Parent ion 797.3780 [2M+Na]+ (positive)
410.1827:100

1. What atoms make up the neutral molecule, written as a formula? C19H25F4N3O
2. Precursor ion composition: C38H50F8N6NaO2+
3. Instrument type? Bruker timsTOF Pro 2
4. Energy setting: 40 eV
5. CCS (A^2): 271.0
